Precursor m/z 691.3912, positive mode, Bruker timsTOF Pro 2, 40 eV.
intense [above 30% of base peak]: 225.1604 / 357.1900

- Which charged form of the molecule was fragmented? [2M+Na]+
- Write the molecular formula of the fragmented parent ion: C34H52N8NaO6+
- Empirical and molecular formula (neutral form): C17H26N4O3
- Equivalents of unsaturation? 7
- Structural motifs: amide, alcohol, tertiary amine, piperidine
- Deduced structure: O=C(NC1CCCN(Cc2noc(C3CC3)n2)C1)C1(O)CCCC1
